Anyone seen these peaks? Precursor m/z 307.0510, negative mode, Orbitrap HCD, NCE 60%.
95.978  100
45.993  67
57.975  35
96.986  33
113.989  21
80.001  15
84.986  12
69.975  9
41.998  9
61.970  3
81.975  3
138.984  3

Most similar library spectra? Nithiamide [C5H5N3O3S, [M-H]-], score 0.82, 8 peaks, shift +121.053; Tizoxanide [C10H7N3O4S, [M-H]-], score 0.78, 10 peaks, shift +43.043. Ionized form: [M-H]-. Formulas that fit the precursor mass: C12H18ClO5P (+0.8 ppm), C12H12N4O4S (+1.1 ppm), C8H16F3N2O3PS (+3.7 ppm), C13H5FN8O (+4.0 ppm); 42 CHNOPSFCl formulas within 5 ppm. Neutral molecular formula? C12H12N4O4S. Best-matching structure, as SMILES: COc1ccc(CNC(=O)Nc2ncc([N+](=O)[O-])s2)cc1. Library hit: AR-A014418.
